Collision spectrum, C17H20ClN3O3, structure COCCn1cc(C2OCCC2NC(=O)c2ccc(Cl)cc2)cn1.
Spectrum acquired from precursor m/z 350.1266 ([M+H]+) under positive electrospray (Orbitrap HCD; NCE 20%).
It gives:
low (≤ 5 %): 162.103 [C9H12N3+], 177.102 [C10H13N2O+], 320.116 [C16H19ClN3O2+]
mid (5–30 %): 127.087 [C6H11N2O+], 195.113 [C10H15N2O2+], 332.116 [C17H19ClN3O2+]
high (> 30 %): 138.995 [C7H4ClO+], 194.129 [C10H16N3O+], 224.047 [C11H11ClNO2+], 350.126 [C17H21ClN3O3+]
